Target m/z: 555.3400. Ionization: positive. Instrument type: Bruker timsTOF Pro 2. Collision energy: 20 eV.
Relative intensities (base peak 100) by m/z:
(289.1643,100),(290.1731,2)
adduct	[2M+Na]+
neutral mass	266.1743
formula	C13H22N4O2
